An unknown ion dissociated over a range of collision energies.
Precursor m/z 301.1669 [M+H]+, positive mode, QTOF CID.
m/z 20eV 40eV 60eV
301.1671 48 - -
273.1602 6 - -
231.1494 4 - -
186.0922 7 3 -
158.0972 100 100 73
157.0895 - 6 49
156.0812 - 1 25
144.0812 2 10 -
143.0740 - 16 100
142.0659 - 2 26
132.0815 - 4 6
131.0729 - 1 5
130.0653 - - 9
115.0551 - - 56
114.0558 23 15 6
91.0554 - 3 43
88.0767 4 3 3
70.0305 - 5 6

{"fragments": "114.0558 C5H8NO2+, 91.0554 C7H7+", "formula": "C16H20N4O2", "smiles": "Cc1ccc(-n2nnc(CC(=O)N3CCOCC3)c2C)cc1", "name": "2-[5-methyl-1-(4-methylphenyl)-1H-1,2,3-triazol-4-yl]-1-(morpholin-4-yl)ethan-1-one"}
